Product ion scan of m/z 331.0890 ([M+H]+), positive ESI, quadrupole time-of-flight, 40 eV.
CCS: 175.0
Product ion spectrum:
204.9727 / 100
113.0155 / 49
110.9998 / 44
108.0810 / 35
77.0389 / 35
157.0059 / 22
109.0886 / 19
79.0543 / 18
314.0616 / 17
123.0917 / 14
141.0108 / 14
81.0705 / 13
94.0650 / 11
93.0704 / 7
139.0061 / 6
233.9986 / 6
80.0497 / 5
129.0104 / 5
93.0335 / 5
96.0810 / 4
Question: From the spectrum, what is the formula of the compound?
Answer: C14H19ClN2O3S
Question: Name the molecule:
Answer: 2-(5-chloro-2-methoxybenzenesulfonyl)-octahydrocyclopenta[c]pyrrol-4-amine
Question: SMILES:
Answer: COc1ccc(Cl)cc1S(=O)(=O)N1CC2CCC(N)C2C1
